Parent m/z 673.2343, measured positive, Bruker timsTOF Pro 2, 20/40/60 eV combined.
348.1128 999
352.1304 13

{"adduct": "[2M+Na]+", "neutral_mass": "325.1227", "formula": "C18H16FN3O2", "precursor_ion": "C36H32F2N6NaO4+"}
